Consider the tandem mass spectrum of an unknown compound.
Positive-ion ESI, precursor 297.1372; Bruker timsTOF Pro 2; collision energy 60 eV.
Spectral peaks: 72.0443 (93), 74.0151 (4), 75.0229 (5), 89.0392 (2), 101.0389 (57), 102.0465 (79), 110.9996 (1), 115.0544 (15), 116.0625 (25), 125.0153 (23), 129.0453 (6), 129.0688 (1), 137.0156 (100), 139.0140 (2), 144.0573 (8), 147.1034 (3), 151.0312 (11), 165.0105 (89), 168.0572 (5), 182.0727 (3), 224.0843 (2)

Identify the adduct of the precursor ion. [M+H]+
Anyone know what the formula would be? C15H21ClN2O2
Suggested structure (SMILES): CN(C)C(=O)CC(CC(=O)N(C)C)c1ccc(Cl)cc1
